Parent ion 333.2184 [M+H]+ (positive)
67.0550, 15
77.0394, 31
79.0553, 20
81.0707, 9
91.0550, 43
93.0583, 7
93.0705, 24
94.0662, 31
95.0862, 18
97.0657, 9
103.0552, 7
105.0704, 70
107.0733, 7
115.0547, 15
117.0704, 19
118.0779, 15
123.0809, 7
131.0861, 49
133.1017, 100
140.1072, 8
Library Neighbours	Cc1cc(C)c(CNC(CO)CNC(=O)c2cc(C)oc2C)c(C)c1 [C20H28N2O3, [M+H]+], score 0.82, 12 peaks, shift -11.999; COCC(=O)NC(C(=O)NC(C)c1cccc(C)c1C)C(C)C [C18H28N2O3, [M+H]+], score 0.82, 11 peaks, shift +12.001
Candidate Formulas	C19H28N2O3 (+3.4 ppm), C17H25FN6 (-4.1 ppm), C19H28F4 (-4.8 ppm), C16H29F5O (-8.2 ppm); 19 CHNOPSFCl formulas within 10 ppm
Formula	C19H28N2O3
Fragments	133.1017 C10H13+; 131.0861 C10H11+; 105.0704 C8H9+; 94.0662 C6H8N+; 93.0705 C7H9+; 91.0550 C7H7+; 79.0553 C6H7+; 77.0394 C6H5+
Groups	urea; benzene ring
Name	1-[2-(2,6-dimethylphenyl)ethyl]-3-{2,6-dioxaspiro[4.5]decan-9-yl}urea
Smiles	Cc1cccc(C)c1CCNC(=O)NC1CCOC2(CCOC2)C1
Instrument	Bruker timsTOF Pro 2
Collision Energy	60 eV
Ccs	175.6
